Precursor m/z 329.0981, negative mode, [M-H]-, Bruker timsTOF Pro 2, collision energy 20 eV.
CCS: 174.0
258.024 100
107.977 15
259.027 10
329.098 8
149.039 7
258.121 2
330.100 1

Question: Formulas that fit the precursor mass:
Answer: C14H25ClF2S2 (-0.2 ppm), C14H19FN2O4S (+1.3 ppm), C9H20ClFN6O2S (+3.9 ppm), C8H20Cl2N8O2 (-9.8 ppm); 72 CHNOPSFCl formulas within 10 ppm
Question: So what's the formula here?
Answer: C14H19FN2O4S
Question: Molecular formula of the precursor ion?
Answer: C14H18FN2O4S-
Question: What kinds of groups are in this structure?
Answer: carboxylic acid; sulfonamide; benzene ring; pyrrolidine; aryl fluoride
Question: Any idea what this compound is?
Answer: 2-[(3-fluorophenyl)methyl]-3-[(pyrrolidine-1-sulfonyl)amino]propanoic acid
Question: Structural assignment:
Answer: O=C(O)C(CNS(=O)(=O)N1CCCC1)Cc1cccc(F)c1
